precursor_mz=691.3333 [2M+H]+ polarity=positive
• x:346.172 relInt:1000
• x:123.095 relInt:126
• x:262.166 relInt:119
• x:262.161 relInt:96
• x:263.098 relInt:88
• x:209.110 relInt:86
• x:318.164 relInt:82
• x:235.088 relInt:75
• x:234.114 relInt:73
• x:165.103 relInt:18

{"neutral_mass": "345.1623", "formula": "C17H23N5OS", "fragments": "263.098 C12H15N4OS+; 262.166 C13H20N5O+", "smiles": "s1cccc1C1CCCN1C(=O)c1nnn(C2CCNCC2)c1C", "name": "4-{5-methyl-4-[2-(thiophen-2-yl)pyrrolidine-1-carbonyl]-1H-1,2,3-triazol-1-yl}piperidine", "instrument": "Bruker timsTOF Pro 2", "collision_energy": "40 eV", "ccs": "266.6"}
